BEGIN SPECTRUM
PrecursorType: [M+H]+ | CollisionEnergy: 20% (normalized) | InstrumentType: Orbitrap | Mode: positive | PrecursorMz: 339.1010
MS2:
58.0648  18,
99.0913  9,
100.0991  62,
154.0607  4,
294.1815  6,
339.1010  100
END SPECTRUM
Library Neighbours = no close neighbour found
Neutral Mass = 338.0936
Formula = C15H18N2O5S
Precursor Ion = C15H19N2O5S+
Smiles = N1(S(=O)(=O)c2ccc3oc(C(=O)O)c(C)c3c2)CCN(C)CC1
